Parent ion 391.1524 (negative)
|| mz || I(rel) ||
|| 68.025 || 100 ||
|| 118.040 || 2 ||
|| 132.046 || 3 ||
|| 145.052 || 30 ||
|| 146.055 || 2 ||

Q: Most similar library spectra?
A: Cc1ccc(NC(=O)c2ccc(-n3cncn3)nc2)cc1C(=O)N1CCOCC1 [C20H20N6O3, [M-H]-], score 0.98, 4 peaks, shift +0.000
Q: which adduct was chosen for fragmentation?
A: [M-H]-
Q: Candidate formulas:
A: C20H20N6O3 (0.0 ppm), C13H25F4N4O3P (-0.9 ppm), C15H20F4N6O2 (+3.3 ppm), C17H26F2N2O4S (+3.9 ppm), C11H27F2N6O3PS (+6.6 ppm); 130 CHNOPSFCl formulas within 10 ppm
Q: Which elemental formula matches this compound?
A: C20H20N6O3
Q: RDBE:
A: 14
Q: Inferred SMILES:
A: n1(-c2cc(C(=O)Nc3ccc(C)c(C(=O)N4CCOCC4)c3)ccn2)cncn1
Q: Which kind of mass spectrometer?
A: Bruker timsTOF Pro 2
Q: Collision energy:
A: 60 eV
Q: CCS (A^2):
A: 210.0
